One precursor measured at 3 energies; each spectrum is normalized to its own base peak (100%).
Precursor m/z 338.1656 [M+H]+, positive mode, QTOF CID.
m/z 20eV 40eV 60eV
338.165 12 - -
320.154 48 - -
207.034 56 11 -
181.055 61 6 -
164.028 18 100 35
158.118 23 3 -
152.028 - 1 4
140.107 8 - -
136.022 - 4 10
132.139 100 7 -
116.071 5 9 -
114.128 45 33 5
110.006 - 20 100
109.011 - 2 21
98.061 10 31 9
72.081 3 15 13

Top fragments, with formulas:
320.154 C15H22N5OS+, 207.034 C8H7N4OS+, 181.055 C7H9N4S+, 164.028 C7H6N3S+, 158.118 C8H16NO2+, 132.139 C7H18NO+, 114.128 C7H16N+, 98.061 C5H8NO+
MolecularFormula:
C15H23N5O2S
Structure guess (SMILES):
CC(C)N(CC(C)(C)O)C(=O)NCc1nc(-c2cccs2)n[nH]1
What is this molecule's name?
3-(2-hydroxy-2-methylpropyl)-3-(propan-2-yl)-1-{[3-(thiophen-2-yl)-1H-1,2,4-triazol-5-yl]methyl}urea
